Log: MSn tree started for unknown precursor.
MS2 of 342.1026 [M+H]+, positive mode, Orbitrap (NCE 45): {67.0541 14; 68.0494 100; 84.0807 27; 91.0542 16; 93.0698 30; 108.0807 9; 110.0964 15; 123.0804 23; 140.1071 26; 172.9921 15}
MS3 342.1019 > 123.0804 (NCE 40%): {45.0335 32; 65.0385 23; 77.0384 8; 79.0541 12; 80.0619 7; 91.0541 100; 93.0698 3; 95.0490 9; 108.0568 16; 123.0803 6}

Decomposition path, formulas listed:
C17H22Cl2NO2+ -(C9H11Cl2NO)-> C8H11O+
FORMULA: C17H21Cl2NO2
SMILES: COC1CC2CCC(C1)N2C(=O)CCc1ccc(Cl)c(Cl)c1
